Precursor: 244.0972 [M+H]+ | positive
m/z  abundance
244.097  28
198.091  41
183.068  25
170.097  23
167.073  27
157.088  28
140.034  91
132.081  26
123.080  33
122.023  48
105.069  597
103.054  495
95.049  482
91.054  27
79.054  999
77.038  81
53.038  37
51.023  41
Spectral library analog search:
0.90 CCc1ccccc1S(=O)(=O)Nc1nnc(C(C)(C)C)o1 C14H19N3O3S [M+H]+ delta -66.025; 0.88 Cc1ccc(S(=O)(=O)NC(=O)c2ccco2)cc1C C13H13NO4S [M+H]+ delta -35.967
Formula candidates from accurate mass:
C6H15ClFN5O2 (+0.4 ppm), C7H13N7OS (-1.3 ppm), C14H13NO3 (+1.6 ppm), C9H16F3NOS (-2.2 ppm), C8H19Cl2N3O (-2.4 ppm); 9 CHNOPSFCl formulas within 5 ppm
Elemental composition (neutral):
C14H13NO3
Annotate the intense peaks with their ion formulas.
140.034 C6H6NO3+, 122.023 C6H4NO2+, 105.069 C8H9+, 103.054 C8H7+, 77.038 C6H5+
Substructure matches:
carboxylic acid; benzene ring; pyridine
Proposed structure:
Cc1ccc(-n2cc(C(=O)O)ccc2=O)cc1C
Instrument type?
Orbitrap ID-X
Which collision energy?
60% (normalized)
